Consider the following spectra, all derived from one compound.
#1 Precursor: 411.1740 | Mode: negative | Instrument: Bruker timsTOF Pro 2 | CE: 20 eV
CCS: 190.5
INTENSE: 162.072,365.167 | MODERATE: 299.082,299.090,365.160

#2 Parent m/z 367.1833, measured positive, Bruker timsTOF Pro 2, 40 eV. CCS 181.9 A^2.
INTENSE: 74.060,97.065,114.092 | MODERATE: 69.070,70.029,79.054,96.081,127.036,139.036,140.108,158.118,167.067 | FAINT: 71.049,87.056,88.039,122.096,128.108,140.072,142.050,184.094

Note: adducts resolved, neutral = 366.1758 from 411.1740 as [M+HCOO]-, 366.1760 from 367.1833 as [M+H]+.
1. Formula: C19H24F2N2O3
2. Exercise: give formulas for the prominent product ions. from the [M+H]+ precursor, 158.118 C8H16NO2+, 140.108 C8H14NO+, 114.092 C6H12NO+, 97.065 C6H9O+, 74.060 C3H8NO+
3. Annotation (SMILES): CC1OCCC12CN(C(=O)NCC1(c3ccc(F)cc3F)CC1)CCO2
